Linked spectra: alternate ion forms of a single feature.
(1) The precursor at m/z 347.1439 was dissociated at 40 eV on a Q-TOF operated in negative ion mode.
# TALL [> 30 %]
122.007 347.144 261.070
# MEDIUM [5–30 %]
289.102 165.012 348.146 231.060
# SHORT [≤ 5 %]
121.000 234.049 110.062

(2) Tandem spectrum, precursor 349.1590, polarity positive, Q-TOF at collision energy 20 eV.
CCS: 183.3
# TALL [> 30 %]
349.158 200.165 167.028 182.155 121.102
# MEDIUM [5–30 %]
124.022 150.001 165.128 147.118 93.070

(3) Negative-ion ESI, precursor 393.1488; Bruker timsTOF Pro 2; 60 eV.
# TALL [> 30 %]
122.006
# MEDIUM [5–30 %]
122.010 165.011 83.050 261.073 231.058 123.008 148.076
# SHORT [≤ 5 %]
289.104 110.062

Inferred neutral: 348.1512 from 347.1439 as [M-H]-, 348.1517 from 349.1590 as [M+H]+, 348.1506 from 393.1488 as [M+HCOO]-
Anyone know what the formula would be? C18H24N2O3S. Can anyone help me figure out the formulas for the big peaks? from the [M+H]+ precursor, 200.165 C11H22NO2+, 182.155 C11H20NO+, 167.028 C7H7N2OS+, 124.022 C6H6NS+, 121.102 C9H13+. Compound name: N-{[1-(hydroxymethyl)cyclobutyl](oxan-4-yl)methyl}-4H-thieno[3,2-b]pyrrole-5-carboxamide. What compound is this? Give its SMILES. O=C(NC(C1CCOCC1)C1(CO)CCC1)c1cc2sccc2[nH]1.
